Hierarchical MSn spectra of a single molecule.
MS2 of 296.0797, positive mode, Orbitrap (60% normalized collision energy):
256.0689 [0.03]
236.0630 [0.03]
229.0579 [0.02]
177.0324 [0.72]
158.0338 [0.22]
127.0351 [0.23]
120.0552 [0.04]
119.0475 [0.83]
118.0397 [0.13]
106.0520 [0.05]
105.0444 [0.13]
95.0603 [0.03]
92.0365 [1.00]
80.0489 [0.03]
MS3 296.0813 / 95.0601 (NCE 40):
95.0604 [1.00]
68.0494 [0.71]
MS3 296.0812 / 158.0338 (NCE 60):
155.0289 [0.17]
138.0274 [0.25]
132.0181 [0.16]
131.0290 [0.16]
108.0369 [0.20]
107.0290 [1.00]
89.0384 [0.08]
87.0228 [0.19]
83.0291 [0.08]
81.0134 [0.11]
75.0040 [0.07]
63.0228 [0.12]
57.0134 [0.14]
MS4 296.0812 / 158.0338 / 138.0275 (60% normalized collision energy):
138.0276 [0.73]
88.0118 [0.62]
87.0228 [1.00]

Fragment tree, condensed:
C14H10F4N3+, minus C9H3F4N gives C5H7N2+
What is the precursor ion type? [M+H]+. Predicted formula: C14H9F4N3. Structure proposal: N#Cc1ccc(NCc2cc(F)cc(C(F)(F)F)c2)cn1.
